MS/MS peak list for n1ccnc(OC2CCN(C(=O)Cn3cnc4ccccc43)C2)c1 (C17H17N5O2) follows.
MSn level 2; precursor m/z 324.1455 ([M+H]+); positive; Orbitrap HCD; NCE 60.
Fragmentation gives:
mass=68.0492 abundance=14 label=C4H6N+
mass=70.0649 abundance=8 label=C4H8N+
mass=81.0444 abundance=10 label=C4H5N2+
mass=82.0648 abundance=47 label=C5H8N+
mass=97.0393 abundance=20 label=C4H5N2O+
mass=110.0597 abundance=8 label=C6H8NO+
mass=131.0601 abundance=100 label=C8H7N2+
mass=132.0679 abundance=7 label=C8H8N2+
mass=159.0551 abundance=9 label=C9H7N2O+
mass=176.0818 abundance=8 label=C9H10N3O+
mass=188.0817 abundance=14 label=C10H10N3O+
mass=228.1131 abundance=23 label=C13H14N3O+
